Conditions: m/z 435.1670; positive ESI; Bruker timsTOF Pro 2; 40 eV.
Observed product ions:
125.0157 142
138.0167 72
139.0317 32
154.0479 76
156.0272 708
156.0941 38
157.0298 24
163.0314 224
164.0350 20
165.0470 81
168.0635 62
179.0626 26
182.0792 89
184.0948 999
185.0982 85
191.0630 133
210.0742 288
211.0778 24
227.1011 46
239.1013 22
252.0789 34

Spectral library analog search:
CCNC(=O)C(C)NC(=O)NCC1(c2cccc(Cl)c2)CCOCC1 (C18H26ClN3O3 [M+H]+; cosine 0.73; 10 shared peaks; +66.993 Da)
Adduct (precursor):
[M+H]+
Which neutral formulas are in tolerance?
C15H23F5N4O5 (+2.0 ppm), C20H26ClF3N2O3 (+3.0 ppm), C28H22N2O3 (-7.6 ppm), C15H31FN2O7S2 (+9.3 ppm); 208 CHNOPSFCl formulas within 10 ppm
Anyone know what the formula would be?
C20H26ClF3N2O3
Annotate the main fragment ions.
210.0742 C8H11F3NO2+; 184.0948 C7H13F3NO+; 182.0792 C7H11F3NO+; 163.0314 C5H5F2N2O2+; 156.0272 C4H5F3NO2+
Proposed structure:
CC1(C)CN(C(=O)NCC2(c3cccc(Cl)c3)CCOCC2)CC(C(F)(F)F)O1
